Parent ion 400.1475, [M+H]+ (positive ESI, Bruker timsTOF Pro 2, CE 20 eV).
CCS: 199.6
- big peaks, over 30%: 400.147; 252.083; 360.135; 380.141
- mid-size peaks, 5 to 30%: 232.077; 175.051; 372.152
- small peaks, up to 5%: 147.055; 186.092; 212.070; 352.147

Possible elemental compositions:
C21H19F2N3O3 (+1.9 ppm), C12H27ClN7O2PS (+7.3 ppm), C13H26F5N3OS2 (-8.8 ppm); 134 CHNOPSFCl formulas within 10 ppm
What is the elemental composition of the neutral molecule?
C21H19F2N3O3
Assign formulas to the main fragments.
380.141 C21H19FN3O3+; 372.152 C20H20F2N3O2+; 360.135 C21H18N3O3+; 252.083 C13H12F2NO2+; 232.077 C13H11FNO2+
What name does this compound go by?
1-(1,1-difluoroethyl)-N-[4-(3-oxo-1,2,3,4-tetrahydroquinoxaline-1-carbonyl)phenyl]cyclopropane-1-carboxamide
SMILES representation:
CC(F)(F)C1(C(=O)Nc2ccc(C(=O)N3CC(=O)Nc4ccccc43)cc2)CC1
